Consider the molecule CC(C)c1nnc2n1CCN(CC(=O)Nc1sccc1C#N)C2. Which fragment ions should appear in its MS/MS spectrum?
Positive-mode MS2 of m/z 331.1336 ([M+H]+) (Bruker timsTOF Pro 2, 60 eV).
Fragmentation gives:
70.0665 11 C4H8N+
80.0509 9 C5H6N+
96.0570 15 C4H6N3+
108.0820 7
110.0067 13 C5H4NS+
110.0725 14 C5H8N3+
111.0802 23
121.0765 13 C7H9N2+
122.0717 14 C6H8N3+
123.0801 9
124.0876 52 C6H10N3+
126.1036 65 C6H12N3+
135.0927 100 C8H11N2+
137.0175 20 C6H5N2S+
137.0824 10 C6H9N4+
138.1035 43 C7H12N3+
151.0983 47 C7H11N4+
151.1236 10
165.1143 32 C8H13N4+
166.1215 17
Collision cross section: 174.3
